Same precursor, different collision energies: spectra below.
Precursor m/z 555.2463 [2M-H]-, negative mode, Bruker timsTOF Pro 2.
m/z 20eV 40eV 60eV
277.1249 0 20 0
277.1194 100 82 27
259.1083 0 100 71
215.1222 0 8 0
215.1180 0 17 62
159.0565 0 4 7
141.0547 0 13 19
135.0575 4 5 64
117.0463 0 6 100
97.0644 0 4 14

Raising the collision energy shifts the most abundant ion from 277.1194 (C14H17N2O4-) to 117.0463 (C7H5N2-).
1. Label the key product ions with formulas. 277.1194 C14H17N2O4-; 259.1083 C14H15N2O3-; 215.1180 C13H15N2O-; 141.0547 C7H9O3-; 135.0575 C7H7N2O-; 117.0463 C7H5N2-; 97.0644 C6H9O-
2. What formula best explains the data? C14H18N2O4
3. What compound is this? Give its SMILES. CC(C)(CC(=O)O)CC(=O)Nc1ccccc1C(N)=O
